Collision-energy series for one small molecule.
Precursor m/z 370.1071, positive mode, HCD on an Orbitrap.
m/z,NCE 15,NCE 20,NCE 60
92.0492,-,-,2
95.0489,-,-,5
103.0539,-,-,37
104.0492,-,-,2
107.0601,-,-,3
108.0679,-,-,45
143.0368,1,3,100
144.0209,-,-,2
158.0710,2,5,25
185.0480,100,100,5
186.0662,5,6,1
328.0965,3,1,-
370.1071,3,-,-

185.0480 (C8H10ClN2O+) dominates at low energy and 143.0368 (C6H8ClN2+) at high energy.
adduct: [M+H]+
formula: C18H16ClN5O2
smiles: c1c(NC(=O)Cc2cnn(-c3ccccc3)n2)ccc(Cl)c1NC(C)=O
